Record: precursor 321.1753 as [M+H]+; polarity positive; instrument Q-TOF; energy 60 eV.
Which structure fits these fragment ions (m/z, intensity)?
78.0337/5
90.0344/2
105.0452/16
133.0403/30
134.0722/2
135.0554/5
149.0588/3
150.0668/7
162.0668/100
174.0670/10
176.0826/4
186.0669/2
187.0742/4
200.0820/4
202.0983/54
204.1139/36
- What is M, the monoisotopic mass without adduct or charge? 320.1671
- Which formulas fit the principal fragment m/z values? 204.1139 C11H14N3O+, 202.0983 C11H12N3O+, 162.0668 C8H8N3O+
- Calculated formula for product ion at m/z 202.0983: C11H12N3O+
- Precursor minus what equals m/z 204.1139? C5H11NS
- Formula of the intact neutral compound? C16H24N4OS
- Which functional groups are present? aniline nitrogen; urea; thioether; pyridine; pyrrolidine
- Compound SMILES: Cc1nc(N2CCCC2)ccc1NC(=O)N(C)C1CCSC1
